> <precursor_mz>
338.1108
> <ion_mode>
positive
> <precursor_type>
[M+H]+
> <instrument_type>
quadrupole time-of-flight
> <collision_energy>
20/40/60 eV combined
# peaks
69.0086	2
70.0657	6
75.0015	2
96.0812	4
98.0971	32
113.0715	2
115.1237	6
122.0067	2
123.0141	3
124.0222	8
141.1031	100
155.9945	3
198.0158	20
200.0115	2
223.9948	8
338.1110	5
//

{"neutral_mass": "337.1031", "formula": "C14H19N5OS2", "rdbe": "8", "groups": "tertiary amine; urea; piperidine; thiophene", "name": "1-(1-methylpiperidin-4-yl)-3-[3-(3-methylthiophen-2-yl)-1,2,4-thiadiazol-5-yl]urea", "smiles": "Cc1ccsc1-c1nsc(NC(=O)NC2CCN(C)CC2)n1"}
